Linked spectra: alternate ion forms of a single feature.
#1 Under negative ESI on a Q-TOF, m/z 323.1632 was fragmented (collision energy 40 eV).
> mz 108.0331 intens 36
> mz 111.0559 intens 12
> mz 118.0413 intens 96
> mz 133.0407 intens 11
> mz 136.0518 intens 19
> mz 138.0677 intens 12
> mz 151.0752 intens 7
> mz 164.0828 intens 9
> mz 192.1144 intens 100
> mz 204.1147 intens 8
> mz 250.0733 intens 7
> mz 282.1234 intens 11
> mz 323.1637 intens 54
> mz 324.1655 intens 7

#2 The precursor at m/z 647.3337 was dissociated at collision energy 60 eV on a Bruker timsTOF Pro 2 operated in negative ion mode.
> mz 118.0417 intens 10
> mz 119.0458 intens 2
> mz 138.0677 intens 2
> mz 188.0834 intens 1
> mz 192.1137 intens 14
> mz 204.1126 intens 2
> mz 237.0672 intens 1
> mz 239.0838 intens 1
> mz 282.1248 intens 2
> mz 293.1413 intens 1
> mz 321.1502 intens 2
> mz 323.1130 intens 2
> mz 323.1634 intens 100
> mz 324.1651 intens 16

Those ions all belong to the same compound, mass 324.1705 from 323.1632 as [M-H]-; 324.1705 from 647.3337 as [2M-H]-.
Q: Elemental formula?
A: C17H20N6O
Q: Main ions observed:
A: from the [2M-H]- precursor, 323.1634 C17H19N6O-; 192.1137 C10H14N3O-; 118.0417 C6H4N3-
Q: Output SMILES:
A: CN(C)C(=O)c1c[nH]nc1C1CCCN(c2cccnc2C#N)C1
